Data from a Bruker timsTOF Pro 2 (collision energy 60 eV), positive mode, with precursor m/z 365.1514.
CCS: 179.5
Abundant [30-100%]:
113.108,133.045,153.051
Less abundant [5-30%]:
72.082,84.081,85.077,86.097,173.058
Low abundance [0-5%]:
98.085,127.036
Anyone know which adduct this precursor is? [M+H]+. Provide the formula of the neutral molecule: C16H23F3N2O2S. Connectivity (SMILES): CC(C)N1CCN(S(=O)(=O)CCc2ccc(C(F)(F)F)cc2)CC1.
